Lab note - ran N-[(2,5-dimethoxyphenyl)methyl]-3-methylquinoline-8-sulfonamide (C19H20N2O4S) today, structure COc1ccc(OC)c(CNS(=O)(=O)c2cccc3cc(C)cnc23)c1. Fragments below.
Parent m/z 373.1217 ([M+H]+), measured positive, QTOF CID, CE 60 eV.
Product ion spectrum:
77.0398:24[C6H5+] 78.0471:16[C6H6+] 91.0553:70[C7H7+] 93.0708:2[C7H9+] 106.0420:12[C7H6O+] 108.0578:4[C7H8O+] 121.0654:100[C8H9O+] 123.0812:5[C8H11O+] 151.0759:6[C9H11O2+]
